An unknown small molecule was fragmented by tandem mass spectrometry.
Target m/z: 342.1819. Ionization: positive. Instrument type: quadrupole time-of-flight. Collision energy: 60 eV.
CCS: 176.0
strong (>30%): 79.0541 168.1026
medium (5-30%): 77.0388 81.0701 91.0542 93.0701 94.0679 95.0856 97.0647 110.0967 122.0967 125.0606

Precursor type [M+H]+; M(neutral) = 342.1819 - 1.0073 = 341.1746 Da.
We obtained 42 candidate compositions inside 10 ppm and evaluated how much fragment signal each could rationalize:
C12H23N9OS 0.0 ppm, 98%
C16H24FN3O4 -1.4 ppm, 98%
C19H23N3O3 +2.0 ppm, 98%
Result: C19H23N3O3 (+2.0 ppm, RDBE 10). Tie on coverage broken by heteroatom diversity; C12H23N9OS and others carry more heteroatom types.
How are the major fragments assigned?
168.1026 C9H14NO2+, loss of C10H10N2O
122.0967 C8H12N+, loss of C11H12N2O3
110.0967 C7H12N+, loss of C12H12N2O3
97.0647 C6H9O+, loss of C13H15N3O2
95.0856 C7H11+, loss of C12H13N3O3
93.0701 C7H9+, loss of C12H15N3O3
81.0701 C6H9+, loss of C13H15N3O3
79.0541 C6H7+, loss of C13H17N3O3
77.0388 C6H5+, loss of C13H19N3O3; phenyl
Fragment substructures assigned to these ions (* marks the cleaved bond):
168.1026 *CN1CC2CCCC2(C(=O)O)C1
122.0967 *CN1CC2CCCC2(*)C1
110.0967 *N1CC2CCCC2(*)C1
93.0701 *Cc1ccccc1
Solution: (3aS,6aR)-2-{[3-(2-phenylethyl)-1,2,4-oxadiazol-5-yl]methyl}-octahydrocyclopenta[c]pyrrole-3a-carboxylic acid (C19H23N3O3), SMILES C12CCCC1(C(=O)O)CN(Cc1nc(CCc3ccccc3)no1)C2.
